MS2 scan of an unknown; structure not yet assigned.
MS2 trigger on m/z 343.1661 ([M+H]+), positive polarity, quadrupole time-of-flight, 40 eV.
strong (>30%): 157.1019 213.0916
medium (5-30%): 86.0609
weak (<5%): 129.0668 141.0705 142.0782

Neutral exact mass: 342.1580. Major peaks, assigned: 213.0916 C14H13O2+; 157.1019 C12H13+; 86.0609 C4H8NO+. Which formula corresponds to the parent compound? C19H22N2O4. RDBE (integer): 10. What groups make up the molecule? amide, benzene ring, morpholine, furan. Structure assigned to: 4-{5-[3-(propan-2-yl)phenyl]furan-2-carbonyl}morpholine-2-carboxamide. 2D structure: c1(-c2cccc(C(C)C)c2)ccc(C(=O)N2CCOC(C(N)=O)C2)o1.
